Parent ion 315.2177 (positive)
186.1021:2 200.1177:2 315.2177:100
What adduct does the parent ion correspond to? [M+H]+. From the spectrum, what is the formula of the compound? C18H26N4O. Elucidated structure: c1cc(C)cc2c(N3CCN(CC(C)(C)O)CC3C)ncnc12. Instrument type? Orbitrap ID-X. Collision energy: 20% (normalized).
